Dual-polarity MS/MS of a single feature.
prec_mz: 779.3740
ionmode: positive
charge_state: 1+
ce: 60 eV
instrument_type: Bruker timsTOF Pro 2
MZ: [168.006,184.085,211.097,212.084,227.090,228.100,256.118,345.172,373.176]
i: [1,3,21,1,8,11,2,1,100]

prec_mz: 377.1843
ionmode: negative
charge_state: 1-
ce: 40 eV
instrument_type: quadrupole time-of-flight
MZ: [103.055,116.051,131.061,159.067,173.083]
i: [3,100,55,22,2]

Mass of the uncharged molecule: 378.1924 from 779.3740 as [2M+Na]+, 378.1916 from 377.1843 as [M-H]-.
- State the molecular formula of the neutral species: C19H22N8O
- Assigned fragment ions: from the [M-H]- precursor, 159.067 C8H7N4-; 131.061 C8H7N2-
- Annotated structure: c1(N2CCCC(NC(=O)Cn3nnc(-c4ccc(C)cc4)n3)C2)cccnn1
